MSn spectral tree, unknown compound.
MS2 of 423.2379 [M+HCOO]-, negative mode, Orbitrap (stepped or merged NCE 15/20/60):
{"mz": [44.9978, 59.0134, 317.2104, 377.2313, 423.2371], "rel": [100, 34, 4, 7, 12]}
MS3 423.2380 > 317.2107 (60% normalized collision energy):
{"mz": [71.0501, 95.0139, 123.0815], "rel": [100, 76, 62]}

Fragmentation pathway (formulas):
C23H35O7- -(C3H6O4)-> C20H29O3-
Assigned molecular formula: C22H34O5
What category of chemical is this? Terpene lactones
Predicted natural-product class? Terpenoids > Diterpenoids
Inferred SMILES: CC1(C)CCCC2(C)C1C(OC(C)=O)CC(C)C2(O)CCC1=CC(=O)OC1
Assigned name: vitexilactone
Has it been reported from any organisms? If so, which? Vitex rotundifolia, Vitex agnus-castus, Vitex trifolia and 1 more
